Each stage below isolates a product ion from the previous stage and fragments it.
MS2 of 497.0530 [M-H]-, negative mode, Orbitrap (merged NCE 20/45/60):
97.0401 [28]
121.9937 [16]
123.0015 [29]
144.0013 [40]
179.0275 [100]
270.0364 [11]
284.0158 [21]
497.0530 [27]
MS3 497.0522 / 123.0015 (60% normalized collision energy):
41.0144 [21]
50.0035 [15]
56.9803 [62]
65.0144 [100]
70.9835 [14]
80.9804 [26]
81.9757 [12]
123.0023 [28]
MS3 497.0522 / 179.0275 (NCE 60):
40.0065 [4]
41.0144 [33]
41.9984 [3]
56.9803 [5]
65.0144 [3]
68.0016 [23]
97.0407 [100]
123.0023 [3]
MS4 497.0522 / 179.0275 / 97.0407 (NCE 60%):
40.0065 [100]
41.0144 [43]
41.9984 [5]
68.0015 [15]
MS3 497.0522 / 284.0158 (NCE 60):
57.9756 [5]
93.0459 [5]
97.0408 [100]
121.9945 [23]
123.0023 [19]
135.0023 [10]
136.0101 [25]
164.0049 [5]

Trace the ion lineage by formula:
C20H19ClFN4O4S2-, minus C10H11FN4O3S2 gives C10H8ClO-
C20H19ClFN4O4S2-, minus C8H8FN3OS gives C12H11ClNO3S-
Formula: C20H20ClFN4O4S2
Smiles: CCc1nc(-c2csc(S(=O)(=O)N3CCCC(C(=O)Nc4ccc(F)c(Cl)c4)C3)c2)no1
